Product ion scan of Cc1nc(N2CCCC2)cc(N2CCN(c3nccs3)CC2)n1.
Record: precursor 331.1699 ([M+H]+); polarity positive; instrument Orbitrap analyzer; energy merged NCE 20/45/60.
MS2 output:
"m/z (Th)","RA"
"331.1699","100"
"205.1449","73"
"153.0480","12"
"135.0914","10"
"231.1606","10"
"127.0324","6"
"121.0760","4"
"164.1183","3"
